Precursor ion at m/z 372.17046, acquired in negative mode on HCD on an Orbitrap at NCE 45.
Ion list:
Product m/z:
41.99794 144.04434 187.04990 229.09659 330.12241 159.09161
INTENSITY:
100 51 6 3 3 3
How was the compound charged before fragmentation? [M-H]-
Which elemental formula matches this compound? C23H23N3O2
Any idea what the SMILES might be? CC(C)n1cc(C(=O)NCCc2c[nH]c3ccccc23)c2ccccc2c1=O
